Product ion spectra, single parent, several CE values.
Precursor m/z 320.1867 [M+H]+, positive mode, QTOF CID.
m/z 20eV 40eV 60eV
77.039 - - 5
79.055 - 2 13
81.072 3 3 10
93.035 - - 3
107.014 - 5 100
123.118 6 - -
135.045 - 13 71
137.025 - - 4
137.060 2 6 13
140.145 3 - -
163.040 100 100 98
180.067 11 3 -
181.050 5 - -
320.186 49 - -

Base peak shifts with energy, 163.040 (C9H7O3+) first, then 107.014 (C6H3O2+) at the top of the ramp.
Question: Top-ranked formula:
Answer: C18H25NO4
Question: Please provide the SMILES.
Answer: O=C(NC(CCO)C1CCCCC1)c1ccc2c(c1)OCCO2
